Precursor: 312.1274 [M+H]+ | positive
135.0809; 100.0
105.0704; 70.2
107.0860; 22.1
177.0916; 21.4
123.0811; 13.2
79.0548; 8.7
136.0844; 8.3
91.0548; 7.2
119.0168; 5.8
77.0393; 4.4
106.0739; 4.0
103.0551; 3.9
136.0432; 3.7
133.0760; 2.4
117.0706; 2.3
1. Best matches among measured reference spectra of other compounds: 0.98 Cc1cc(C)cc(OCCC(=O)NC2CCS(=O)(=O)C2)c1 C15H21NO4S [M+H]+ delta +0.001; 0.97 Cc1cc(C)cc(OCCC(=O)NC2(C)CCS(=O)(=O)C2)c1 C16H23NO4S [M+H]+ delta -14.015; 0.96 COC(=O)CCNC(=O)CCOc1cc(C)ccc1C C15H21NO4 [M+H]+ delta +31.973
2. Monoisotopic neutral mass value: 311.1191
3. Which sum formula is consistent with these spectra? C15H21NO4S
4. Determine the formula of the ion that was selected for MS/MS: C15H22NO4S+
5. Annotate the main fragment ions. 177.0916 C11H13O2+; 135.0809 C9H11O+; 123.0811 C8H11O+; 107.0860 C8H11+; 105.0704 C8H9+
6. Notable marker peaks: 77.0393 = phenyl
7. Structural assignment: Cc1ccc(OCCC(=O)NC2CCS(=O)(=O)C2)cc1C
8. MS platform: Bruker timsTOF Pro 2
9. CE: 40 eV
10. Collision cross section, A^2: 182.6
